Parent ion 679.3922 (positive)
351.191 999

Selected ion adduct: [2M+Na]+
Mass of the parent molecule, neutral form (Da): 328.2012
Which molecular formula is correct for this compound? C17H24N6O
Which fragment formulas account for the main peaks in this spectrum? 351.191 C17H24N6NaO+
Instrument: Bruker timsTOF Pro 2
CE: 20 eV
CCS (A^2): 255.8
